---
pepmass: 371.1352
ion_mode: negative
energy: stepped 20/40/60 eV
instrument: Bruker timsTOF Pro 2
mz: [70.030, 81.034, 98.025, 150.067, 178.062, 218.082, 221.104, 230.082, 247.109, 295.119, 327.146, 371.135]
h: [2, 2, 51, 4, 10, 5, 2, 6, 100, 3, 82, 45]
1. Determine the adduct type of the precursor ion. [M-H]-
2. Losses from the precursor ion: CO2 (carbon dioxide) to 327.146
3. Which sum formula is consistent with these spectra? C18H20N4O5
4. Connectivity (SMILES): COc1ccc(CN2CC(C(=O)Nc3ccn(CC(=O)O)n3)CC2=O)cc1
5. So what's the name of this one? 2-(3-{1-[(4-methoxyphenyl)methyl]-5-oxopyrrolidine-3-amido}-1H-pyrazol-1-yl)acetic acid
